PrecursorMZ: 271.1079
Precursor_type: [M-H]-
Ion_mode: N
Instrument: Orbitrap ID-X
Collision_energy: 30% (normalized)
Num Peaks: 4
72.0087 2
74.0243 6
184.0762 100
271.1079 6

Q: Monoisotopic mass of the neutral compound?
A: 272.1161
Q: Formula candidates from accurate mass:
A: C9H17N6O2P (+0.4 ppm), C15H16N2O3 (-3.4 ppm), C8H21FN4OS2 (+4.0 ppm); 13 CHNOPSFCl formulas within 5 ppm
Q: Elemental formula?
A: C15H16N2O3
Q: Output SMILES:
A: CC(=O)c1ccc2cc(NCC(N)C(=O)O)ccc2c1
Q: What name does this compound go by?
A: L-ANAP
